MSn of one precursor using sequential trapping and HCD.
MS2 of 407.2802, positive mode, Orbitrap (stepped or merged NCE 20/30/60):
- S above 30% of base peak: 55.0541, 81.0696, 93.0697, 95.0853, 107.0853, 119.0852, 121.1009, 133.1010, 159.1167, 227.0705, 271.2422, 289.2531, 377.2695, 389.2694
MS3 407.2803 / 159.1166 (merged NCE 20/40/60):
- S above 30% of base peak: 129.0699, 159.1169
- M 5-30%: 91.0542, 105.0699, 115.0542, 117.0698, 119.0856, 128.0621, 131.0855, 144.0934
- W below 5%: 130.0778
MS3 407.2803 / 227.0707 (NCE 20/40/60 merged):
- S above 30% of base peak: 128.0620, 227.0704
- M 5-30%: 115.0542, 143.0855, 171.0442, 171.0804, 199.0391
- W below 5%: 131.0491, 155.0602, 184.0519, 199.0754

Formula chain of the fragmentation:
C24H39O5+, minus C12H24O5 gives C12H15+
Which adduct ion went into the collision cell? [M+H-2H2O]+. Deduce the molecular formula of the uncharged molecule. C24H42O7. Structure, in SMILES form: CC(CCOC(=O)CCC(=O)O)CCC1(C)C(C)CCC2(C)C1CC(O)C(O)C2(C)O.
